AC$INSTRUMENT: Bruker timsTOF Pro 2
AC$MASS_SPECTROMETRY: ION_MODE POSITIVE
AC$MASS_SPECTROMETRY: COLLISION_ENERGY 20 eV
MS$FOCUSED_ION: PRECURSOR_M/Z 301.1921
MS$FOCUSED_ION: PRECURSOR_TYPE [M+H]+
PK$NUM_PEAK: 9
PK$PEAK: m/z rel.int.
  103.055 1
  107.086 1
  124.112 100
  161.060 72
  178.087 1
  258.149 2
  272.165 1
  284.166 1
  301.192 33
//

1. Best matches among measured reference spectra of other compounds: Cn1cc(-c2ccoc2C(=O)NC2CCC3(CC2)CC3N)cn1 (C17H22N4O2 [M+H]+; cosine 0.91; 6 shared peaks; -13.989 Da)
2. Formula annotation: C18H24N2O2
3. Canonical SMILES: NC1CC12CCC(NC(=O)c1cccc3c1CCOC3)CC2
4. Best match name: N-{1-aminospiro[2.5]octan-6-yl}-3,4-dihydro-1H-2-benzopyran-5-carboxamide
